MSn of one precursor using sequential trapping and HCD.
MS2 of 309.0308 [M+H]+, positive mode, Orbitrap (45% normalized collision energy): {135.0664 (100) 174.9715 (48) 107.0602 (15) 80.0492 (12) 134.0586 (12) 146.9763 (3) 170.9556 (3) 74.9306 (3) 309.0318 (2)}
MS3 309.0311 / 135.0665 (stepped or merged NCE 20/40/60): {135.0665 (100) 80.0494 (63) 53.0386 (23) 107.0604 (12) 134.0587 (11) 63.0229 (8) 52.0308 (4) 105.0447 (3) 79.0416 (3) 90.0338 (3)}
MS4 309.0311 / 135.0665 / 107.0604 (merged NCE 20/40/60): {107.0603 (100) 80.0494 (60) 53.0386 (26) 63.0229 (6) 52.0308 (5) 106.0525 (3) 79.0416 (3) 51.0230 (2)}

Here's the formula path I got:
C13H11Cl2N4O+, minus C7H4Cl2O gives C6H7N4+, minus N2 gives C6H7N2+
{"formula": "C13H10Cl2N4O", "smiles": "Oc1c(Cl)cc(Cl)cc1CNc1ccc2n[nH]nc2c1"}
